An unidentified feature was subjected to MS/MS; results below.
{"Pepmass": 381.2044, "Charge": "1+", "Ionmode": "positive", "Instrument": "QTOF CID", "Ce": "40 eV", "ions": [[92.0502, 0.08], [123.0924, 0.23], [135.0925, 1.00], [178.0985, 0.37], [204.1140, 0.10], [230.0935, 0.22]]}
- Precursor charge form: [M+H]+
- Calc. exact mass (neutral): 380.1961
- Formula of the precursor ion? C20H25N6O2+
- Identify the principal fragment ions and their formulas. 230.0935 C12H12N3O2+; 204.1140 C11H14N3O+; 178.0985 C9H12N3O+; 135.0925 C8H11N2+; 123.0924 C7H11N2+
- Assignment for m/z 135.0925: C8H11N2+
- Going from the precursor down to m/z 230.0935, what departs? C8H13N3
- Top-ranked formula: C20H24N6O2
- RDBE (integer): 12
- What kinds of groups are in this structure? aniline nitrogen; urea; benzene ring; pyridine; piperazine
- Please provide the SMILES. c1(N2CCN(C(=O)NCc3cccnc3N(C)C)CC2)nc2ccccc2o1
